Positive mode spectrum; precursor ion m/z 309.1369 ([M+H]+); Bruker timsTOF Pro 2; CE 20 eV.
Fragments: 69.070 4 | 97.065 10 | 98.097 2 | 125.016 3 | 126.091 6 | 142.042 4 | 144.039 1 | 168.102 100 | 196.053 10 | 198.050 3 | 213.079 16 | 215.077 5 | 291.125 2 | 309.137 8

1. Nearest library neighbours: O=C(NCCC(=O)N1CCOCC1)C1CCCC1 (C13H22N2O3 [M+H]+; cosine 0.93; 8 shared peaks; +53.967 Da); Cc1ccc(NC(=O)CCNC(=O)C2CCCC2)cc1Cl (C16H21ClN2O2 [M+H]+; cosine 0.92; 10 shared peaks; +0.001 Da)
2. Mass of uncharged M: 308.1292
3. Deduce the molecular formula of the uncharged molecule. C16H21ClN2O2
4. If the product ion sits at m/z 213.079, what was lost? C6H8O
5. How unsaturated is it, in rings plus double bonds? 7
6. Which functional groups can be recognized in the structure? amide, benzene ring, aryl chloride
7. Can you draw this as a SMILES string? O=C(CCNC(=O)C1CCCC1)NCc1ccccc1Cl
